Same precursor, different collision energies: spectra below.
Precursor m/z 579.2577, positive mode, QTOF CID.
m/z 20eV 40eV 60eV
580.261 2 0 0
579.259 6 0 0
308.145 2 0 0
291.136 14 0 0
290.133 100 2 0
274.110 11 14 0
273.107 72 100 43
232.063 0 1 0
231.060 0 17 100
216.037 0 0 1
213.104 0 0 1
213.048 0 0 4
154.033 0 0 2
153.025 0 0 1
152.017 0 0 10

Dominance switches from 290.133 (C15H20N3OS+) to 231.060 (C12H11N2OS+) across the collision energy range.
Ion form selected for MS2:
[2M+H]+
Chemical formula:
C15H19N3OS
Candidate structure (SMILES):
Cc1cc(CN)cc(NC(=O)c2ncsc2C(C)C)c1
